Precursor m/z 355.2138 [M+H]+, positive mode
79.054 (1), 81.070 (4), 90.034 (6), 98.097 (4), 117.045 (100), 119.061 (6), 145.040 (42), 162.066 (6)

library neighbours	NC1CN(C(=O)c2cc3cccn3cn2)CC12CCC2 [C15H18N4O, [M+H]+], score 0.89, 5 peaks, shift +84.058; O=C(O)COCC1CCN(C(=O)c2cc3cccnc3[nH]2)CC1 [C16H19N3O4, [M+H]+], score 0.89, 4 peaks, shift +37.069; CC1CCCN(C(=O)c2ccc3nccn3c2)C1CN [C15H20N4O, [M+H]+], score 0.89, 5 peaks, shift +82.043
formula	C20H26N4O2
fragments	162.066 C8H8N3O+, 145.040 C8H5N2O+, 119.061 C7H7N2+, 117.045 C7H5N2+, 98.097 C6H12N+, 90.034 C6H4N+, 81.070 C6H9+
smiles	CC1(CC(=O)NC2CCCCC2NC(=O)c2cnc3cc[nH]c3c2)CC1
instrument	Bruker timsTOF Pro 2
collision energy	60 eV
ccs	192.7
